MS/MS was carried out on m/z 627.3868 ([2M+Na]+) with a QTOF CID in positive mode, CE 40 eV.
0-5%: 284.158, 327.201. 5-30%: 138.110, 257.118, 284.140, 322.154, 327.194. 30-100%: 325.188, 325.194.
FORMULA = C18H26N2O2
SMILES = Cc1ccc(CNC(=O)CNC2CC2)c(OC2CCCC2)c1
